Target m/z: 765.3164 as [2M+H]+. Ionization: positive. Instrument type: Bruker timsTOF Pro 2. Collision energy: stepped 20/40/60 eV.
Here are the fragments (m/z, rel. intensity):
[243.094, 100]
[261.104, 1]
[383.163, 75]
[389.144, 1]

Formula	C19H19FN6O2
